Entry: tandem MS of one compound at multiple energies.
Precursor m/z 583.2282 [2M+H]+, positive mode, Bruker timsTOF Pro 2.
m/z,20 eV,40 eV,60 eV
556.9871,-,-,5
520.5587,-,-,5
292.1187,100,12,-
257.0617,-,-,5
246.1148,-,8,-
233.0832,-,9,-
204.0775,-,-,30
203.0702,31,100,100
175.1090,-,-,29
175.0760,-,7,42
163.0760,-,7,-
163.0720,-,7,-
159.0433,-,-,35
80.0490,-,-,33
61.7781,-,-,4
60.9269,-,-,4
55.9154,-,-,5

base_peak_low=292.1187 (C15H18NO5+); base_peak_high=203.0702 (C12H11O3+)
1. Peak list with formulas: 292.1187 C15H18NO5+; 204.0775 C12H12O3+; 203.0702 C12H11O3+; 175.0760 C11H11O2+; 159.0433 C10H7O2+; 80.0490 C5H6N+
2. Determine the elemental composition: C15H17NO5
3. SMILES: N(C(=O)C1CC1c1ccc2c(c1)OCCO2)C(C)C(=O)O
